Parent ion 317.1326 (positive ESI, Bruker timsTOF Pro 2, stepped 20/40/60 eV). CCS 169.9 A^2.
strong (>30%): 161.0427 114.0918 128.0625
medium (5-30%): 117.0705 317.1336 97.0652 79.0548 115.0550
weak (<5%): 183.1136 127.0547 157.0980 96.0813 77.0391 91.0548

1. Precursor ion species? [M+H]+
2. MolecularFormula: C17H20N2O2S
3. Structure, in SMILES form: CC(NC(=O)NC1CC2CCC1O2)c1csc2ccccc12
